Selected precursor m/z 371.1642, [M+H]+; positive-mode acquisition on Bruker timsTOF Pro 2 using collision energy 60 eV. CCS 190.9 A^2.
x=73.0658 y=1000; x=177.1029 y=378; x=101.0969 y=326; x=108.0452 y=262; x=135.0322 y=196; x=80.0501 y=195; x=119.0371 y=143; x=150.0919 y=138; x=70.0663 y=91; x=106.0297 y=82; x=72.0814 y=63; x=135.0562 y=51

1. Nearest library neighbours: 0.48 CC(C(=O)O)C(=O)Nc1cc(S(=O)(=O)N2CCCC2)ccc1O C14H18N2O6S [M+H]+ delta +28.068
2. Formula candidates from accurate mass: C17H24ClFN4O2 (-0.7 ppm), C17H26N2O5S (+1.8 ppm), C16H29Cl2FN2O2 (-5.6 ppm); 84 CHNOPSFCl formulas within 10 ppm
3. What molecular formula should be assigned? C17H26N2O5S
4. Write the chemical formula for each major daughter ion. 108.0452 C6H6NO+, 101.0969 C6H13O+, 73.0658 C4H9O+
5. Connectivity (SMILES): CCOC(C(=O)Nc1cc(S(=O)(=O)N2CCCC2)ccc1O)C(C)C
